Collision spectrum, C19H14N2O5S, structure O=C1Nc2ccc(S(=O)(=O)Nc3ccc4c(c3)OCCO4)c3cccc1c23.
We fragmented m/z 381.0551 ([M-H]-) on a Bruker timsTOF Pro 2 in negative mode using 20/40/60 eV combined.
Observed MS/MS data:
strong (30-100%) | 353.0240 381.0553
medium (5-30%) | 168.0455 194.0612 232.0072 234.0564 261.0672 325.0290
CCS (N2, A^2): 187.4
